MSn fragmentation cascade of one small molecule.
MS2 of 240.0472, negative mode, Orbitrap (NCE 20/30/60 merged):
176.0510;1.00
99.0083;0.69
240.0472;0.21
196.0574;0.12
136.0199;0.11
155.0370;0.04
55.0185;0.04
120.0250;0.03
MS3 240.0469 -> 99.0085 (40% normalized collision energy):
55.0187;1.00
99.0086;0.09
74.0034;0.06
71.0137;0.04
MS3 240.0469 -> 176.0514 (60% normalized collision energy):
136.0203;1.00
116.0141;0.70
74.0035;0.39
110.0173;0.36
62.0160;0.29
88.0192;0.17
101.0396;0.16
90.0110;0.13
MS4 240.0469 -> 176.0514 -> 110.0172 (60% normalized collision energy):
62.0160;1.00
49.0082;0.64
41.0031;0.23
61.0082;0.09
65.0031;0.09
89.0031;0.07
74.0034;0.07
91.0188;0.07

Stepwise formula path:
C11H8F2NO3- -(C7H5F2N)-> C4H3O3-
C11H8F2NO3- -(CHFO2)-> C10H7FNO-
1. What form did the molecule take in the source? [M-H]-
2. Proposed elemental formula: C11H9F2NO3
3. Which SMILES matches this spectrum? O=C(O)C1CC(=O)N(c2c(F)cccc2F)C1
